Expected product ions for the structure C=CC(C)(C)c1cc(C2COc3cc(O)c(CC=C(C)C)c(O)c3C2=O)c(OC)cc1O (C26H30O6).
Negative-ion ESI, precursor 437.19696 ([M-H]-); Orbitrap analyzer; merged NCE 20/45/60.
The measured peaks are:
STRONG, 30-100%: 233.08074 [C13H13O4-], 437.19459 [C26H29O6-] | MEDIUM, 5-30%: 149.02406 [C8H5O3-], 150.03184 [C8H6O3-], 177.01877 [C9H5O4-] | WEAK, 0-5%: 122.03694 [C7H6O2-], 133.06554 [C9H9O-], 136.01621 [C7H4O3-], 137.02403 [C7H5O3-], 161.02410 [C9H5O3-], 164.01110 [C8H4O4-], 165.01883 [C8H5O4-], 176.01095 [C9H4O4-], 178.02660 [C9H6O4-], 219.06527 [C12H11O4-]
